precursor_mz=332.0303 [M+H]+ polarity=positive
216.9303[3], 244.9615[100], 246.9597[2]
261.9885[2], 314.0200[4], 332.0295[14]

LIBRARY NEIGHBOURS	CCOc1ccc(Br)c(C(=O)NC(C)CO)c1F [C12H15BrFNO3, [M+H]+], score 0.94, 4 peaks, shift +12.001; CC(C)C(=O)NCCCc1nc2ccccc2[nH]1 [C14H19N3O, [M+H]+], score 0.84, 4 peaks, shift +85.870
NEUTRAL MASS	331.0219
FORMULA	C13H15BrFNO3
GROUPS	amide; alcohol; benzene ring; aryl fluoride; aryl bromide
NAME	6-bromo-3-ethoxy-2-fluoro-N-[(1s,3s)-3-hydroxycyclobutyl]benzamide
SMILES	CCOc1ccc(Br)c(C(=O)NC2CC(O)C2)c1F
INSTRUMENT	Bruker timsTOF Pro 2
COLLISION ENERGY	20 eV
CCS	163.9
